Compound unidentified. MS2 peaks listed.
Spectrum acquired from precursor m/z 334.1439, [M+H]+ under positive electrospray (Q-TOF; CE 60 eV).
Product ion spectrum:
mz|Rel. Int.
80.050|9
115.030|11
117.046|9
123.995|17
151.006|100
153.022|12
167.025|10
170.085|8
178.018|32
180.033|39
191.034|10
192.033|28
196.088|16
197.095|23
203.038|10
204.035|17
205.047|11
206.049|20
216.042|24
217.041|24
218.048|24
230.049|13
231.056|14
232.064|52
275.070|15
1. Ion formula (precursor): C16H21ClN5O+
2. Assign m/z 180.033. C8H7ClN3+
3. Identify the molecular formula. C16H20ClN5O
4. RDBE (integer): 9
5. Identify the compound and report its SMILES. N#Cc1c(N2CCC3C(C2)NC(=O)N3C(C)C)ncc(Cl)c1C
